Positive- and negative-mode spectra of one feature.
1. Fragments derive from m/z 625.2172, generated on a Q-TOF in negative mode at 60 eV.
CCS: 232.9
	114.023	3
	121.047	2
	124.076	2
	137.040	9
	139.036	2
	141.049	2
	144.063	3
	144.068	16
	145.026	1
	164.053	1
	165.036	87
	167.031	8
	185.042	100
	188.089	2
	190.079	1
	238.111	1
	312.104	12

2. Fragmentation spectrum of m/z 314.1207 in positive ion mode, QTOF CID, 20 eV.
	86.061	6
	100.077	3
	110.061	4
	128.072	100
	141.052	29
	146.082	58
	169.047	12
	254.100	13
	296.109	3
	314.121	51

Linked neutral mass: 313.1122 from 625.2172 as [2M-H]-, 313.1134 from 314.1207 as [M+H]+
Formula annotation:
C15H17F2NO4
Fragment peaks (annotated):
from the [2M-H]- precursor, 144.068 C6H10NO3-
Molecular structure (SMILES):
O=C(O)CC1CN(C(=O)CCc2cc(F)ccc2F)CCO1
